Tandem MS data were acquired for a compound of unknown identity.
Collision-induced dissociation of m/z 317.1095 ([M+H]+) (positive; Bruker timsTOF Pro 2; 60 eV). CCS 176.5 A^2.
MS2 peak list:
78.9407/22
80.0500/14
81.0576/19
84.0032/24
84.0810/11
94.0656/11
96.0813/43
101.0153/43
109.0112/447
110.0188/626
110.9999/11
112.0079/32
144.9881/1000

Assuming [M+H]+, subtracting the adduct gives 317.1095 - 1.0073 = 316.1022 Da for the neutral.
63 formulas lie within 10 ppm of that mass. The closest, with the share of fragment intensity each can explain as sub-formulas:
C12H20N4O2S2 -1.7 ppm, 99%
C14H21ClN2O2S +3.2 ppm, 100%
C13H21N2O3PS +3.7 ppm, 100%
Fragments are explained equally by C14H21ClN2O2S and C13H21N2O3PS; identified formula C14H21ClN2O2S (+3.2 ppm, RDBE 5).
Main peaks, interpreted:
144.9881 C6H6ClS+, loss of C8H16N2O2
110.0188 C6H6S+, loss of C8H16ClN2O2
109.0112 C6H5S+, loss of C8H17ClN2O2
96.0813 C6H10N+, loss of C8H12ClNO2S
Fragments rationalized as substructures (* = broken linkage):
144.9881 *C(C)c1ccc(Cl)s1
110.0188 *c1ccc(C(*)C)s1
109.0112 *c1ccc(C(*)C)s1
Hit: 1-[2-(aminomethyl)-4-methoxypiperidin-1-yl]-2-(5-chlorothiophen-2-yl)propan-1-one, C14H21ClN2O2S, COC1CCN(C(=O)C(C)c2ccc(Cl)s2)C(CN)C1
